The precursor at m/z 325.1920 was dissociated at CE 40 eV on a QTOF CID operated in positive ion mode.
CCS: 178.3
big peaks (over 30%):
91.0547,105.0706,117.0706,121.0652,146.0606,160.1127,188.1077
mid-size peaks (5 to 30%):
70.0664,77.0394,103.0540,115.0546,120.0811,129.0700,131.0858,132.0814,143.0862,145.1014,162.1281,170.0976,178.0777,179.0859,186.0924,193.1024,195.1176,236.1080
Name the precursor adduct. [M+H]+. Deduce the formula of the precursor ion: C20H25N2O2+. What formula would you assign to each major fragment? 188.1077 C12H14NO+, 146.0606 C9H8NO+, 121.0652 C8H9O+, 105.0706 C8H9+, 91.0547 C7H7+. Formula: C20H24N2O2. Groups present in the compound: alcohol, urea, benzene ring, piperidine. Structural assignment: O=C(NCc1cccc(CO)c1)N1CCCC(c2ccccc2)C1. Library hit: N-{[3-(hydroxymethyl)phenyl]methyl}-3-phenylpiperidine-1-carboxamide.
